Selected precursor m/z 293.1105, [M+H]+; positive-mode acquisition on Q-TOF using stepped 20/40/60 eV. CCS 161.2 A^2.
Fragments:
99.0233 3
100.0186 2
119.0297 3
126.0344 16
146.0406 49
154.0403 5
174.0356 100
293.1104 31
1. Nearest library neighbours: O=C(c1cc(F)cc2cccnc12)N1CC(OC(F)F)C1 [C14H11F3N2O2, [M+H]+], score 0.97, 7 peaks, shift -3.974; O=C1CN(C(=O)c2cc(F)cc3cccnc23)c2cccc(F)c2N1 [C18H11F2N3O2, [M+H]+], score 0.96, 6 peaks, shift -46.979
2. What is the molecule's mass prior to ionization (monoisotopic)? 292.1023
3. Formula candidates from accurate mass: C15H14F2N2O2 (+3.0 ppm), C10H15ClF2N6 (+6.0 ppm), C9H17ClN6O3 (-6.3 ppm); 37 CHNOPSFCl formulas within 10 ppm
4. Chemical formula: C15H14F2N2O2
5. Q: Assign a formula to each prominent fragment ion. 126.0344 C9H4N+
6. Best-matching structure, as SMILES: O=C(c1cc(F)cc2cccnc12)N1CCOC(CF)C1
7. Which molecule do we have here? 6-fluoro-8-[2-(fluoromethyl)morpholine-4-carbonyl]quinoline
